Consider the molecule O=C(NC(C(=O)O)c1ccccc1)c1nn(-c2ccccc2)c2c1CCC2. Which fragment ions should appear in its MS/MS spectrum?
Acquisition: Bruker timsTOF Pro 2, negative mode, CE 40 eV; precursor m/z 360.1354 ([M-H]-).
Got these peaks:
30-100%: 183.092 [C12H11N2-]
5-30%: 92.052 [C6H6N-], 158.050, 224.095 [C14H12N2O-]
0-5%: 169.076 [C11H9N2-], 273.136
Ion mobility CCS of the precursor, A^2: 212.5
